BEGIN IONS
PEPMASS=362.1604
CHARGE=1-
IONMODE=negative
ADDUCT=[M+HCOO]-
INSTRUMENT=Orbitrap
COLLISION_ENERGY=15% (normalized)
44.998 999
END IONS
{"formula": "C18H23NO4", "smiles": "COc1ccc(CCN2C(=O)C3=C(CCCC3)C2O)cc1OC", "name": "2-[2-(3,4-dimethoxyphenyl)ethyl]-3-hydroxy-2,3,4,5,6,7-hexahydro-1H-isoindol-1-one"}
